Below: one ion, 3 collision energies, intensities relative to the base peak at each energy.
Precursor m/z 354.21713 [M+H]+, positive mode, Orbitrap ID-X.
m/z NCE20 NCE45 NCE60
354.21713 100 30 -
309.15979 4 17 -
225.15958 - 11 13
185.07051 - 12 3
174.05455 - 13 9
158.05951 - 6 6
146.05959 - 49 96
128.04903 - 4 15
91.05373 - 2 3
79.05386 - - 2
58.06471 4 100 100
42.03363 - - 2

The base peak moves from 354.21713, C21H28N3O2+, at the lowest energy to 58.06471, C3H8N+, at the highest.
Formula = C21H27N3O2
Name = {4-[(dimethylamino)methyl]-8-oxa-2-azaspiro[4.5]dec-2-yl}(2-quinolyl)methanone
Smiles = CN(C)CC1CN(C(=O)c2ccc3ccccc3n2)CC12CCOCC2
